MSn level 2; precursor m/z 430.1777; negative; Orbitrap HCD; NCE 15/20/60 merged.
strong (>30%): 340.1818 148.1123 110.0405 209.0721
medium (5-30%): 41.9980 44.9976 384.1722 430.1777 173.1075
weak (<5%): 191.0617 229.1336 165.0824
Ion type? [M+HCOO]-
Empirical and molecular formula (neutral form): C21H24FN3O3
Compound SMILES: CC(C)(C)c1ccc(NC(=O)NCC2CN(c3ccc(F)cc3)C(=O)O2)cc1
